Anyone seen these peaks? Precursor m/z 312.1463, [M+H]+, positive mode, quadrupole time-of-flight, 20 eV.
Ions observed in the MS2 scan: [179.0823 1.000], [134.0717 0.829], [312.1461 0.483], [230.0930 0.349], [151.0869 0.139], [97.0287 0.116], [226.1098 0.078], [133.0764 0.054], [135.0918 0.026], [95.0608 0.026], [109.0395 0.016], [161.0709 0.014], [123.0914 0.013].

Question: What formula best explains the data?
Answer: C16H17N5O2
Question: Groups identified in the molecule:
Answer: amide; benzene ring; pyrazole
Question: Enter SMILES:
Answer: O=C(Nc1n[nH]c2ccccc12)C1CCOC1c1cnn(C)c1
